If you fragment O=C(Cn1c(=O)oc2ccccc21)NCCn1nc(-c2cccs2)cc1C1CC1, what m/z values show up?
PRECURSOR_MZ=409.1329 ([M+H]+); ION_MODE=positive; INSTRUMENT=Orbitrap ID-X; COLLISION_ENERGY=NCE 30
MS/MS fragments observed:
148.0391, 112; 191.0635, 379; 219.0762, 999; 409.1320, 217
